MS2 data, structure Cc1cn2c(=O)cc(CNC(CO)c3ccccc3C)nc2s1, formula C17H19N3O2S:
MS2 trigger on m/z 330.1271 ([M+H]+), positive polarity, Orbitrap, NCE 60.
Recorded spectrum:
<MZ>91.0541 93.0698 115.0324 115.0541 117.0698 151.0324 167.0275 179.0275</MZ>
<i>50 36 40 86 100 39 30 29</i>
<annotation>"C7H7+" "C7H9+" "" "C9H7+" "C9H9+" "C7H7N2S+" "C7H7N2OS+" "C8H7N2OS+"</annotation>
